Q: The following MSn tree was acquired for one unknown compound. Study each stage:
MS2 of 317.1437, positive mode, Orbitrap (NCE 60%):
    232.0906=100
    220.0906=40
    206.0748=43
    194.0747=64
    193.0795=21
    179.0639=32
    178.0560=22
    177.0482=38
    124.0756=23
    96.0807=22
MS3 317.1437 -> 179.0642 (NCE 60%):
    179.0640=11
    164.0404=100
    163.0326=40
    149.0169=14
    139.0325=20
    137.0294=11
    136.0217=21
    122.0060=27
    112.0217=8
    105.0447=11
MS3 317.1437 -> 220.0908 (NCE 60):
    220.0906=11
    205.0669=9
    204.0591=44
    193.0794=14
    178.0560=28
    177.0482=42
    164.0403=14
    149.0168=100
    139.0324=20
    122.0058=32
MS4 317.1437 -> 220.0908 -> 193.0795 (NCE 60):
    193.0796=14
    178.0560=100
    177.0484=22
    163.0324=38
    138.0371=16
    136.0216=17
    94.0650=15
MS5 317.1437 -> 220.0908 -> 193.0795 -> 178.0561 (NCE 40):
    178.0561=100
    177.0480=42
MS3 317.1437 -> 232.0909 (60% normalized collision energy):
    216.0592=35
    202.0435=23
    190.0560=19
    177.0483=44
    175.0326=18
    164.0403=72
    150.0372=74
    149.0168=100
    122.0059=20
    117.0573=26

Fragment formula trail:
C16H21N4OS+ -(C7H10N2O)-> C9H11N2S+
C16H21N4OS+ -(C5H7NO)-> C11H14N3S+ -(CHN)-> C10H13N2S+ -(CH3)-> C9H10N2S+
C16H21N4OS+ -(C4H7NO)-> C12H14N3S+
1. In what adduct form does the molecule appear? [M+H]+
2. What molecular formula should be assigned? C16H20N4OS
3. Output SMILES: CCc1nc(N2CCN3C(=O)CCC3C2)c2scc(C)c2n1
